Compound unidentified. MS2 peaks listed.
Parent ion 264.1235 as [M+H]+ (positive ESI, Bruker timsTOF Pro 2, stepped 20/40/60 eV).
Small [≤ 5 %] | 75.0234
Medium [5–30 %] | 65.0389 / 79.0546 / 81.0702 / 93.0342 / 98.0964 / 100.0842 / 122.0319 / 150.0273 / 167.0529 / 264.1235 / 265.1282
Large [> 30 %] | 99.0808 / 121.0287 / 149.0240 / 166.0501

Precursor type [M+H]+; M(neutral) = 264.1235 - 1.0073 = 263.1162 Da.
Candidate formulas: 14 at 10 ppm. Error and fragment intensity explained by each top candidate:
C7H17N7O2S -0.8 ppm, 76%
C14H17NO4 +1.8 ppm, 90%
C12H19F2NOS +2.6 ppm, 79%
C9H18ClN5O2 +5.0 ppm, 76%
C7H14FN7O3 +7.6 ppm, 76%
Unlike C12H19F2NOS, C14H17NO4 can explain m/z 121.0287, namely as C7H5O2+.
Formula C14H17NO4 matches the most product ion signal (+1.8 ppm, 7 rings plus double bonds).
Diagnostic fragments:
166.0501 C8H8NO3+, loss of C6H10O
149.0240 C8H5O3+, loss of C6H13NO
121.0287 C7H5O2+, loss of C7H13NO2
99.0808 C6H11O+, loss of C8H7NO3
65.0389 C5H5+, loss of C9H13NO4
Compound: CC1(CNC(=O)c2cccc(C(=O)O)c2)CCCO1; Formula: C14H17NO4
